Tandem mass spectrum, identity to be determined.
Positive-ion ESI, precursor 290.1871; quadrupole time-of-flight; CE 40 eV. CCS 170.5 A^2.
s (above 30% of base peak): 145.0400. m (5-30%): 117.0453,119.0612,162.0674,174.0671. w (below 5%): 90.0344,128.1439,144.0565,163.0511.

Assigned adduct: [M+H]+. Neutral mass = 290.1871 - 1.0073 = 289.1798 Da.
With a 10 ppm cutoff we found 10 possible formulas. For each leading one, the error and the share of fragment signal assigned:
C16H23N3O2 +2.8 ppm, 100%
C14H28NO3P -3.0 ppm, 13%
C11H24ClN7 +5.7 ppm, 77%
The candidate C16H23N3O2 wins on explained fragment intensity; error +2.8 ppm, RDBE 7.
Given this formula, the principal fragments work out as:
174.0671 C9H8N3O+, loss of C7H16O
162.0674 C8H8N3O+, loss of C8H16O
145.0400 C8H5N2O+, loss of C8H19NO
144.0565 C8H6N3+, loss of C8H18O2
128.1439 C8H18N+, loss of C8H6N2O2
119.0612 C7H7N2+, loss of C9H17NO2
117.0453 C7H5N2+, loss of C9H19NO2
Substructures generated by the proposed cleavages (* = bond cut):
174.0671 *CNC(=O)c1nc2ccccc2[nH]1
162.0674 *NC(=O)c1nc2ccccc2[nH]1
145.0400 *C(=O)c1nc2ccccc2[nH]1
128.1439 *CCC(CC)(CC)CN*
Match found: C16H23N3O2 / CCC(CC)(CCO)CNC(=O)c1nc2ccccc2[nH]1
Some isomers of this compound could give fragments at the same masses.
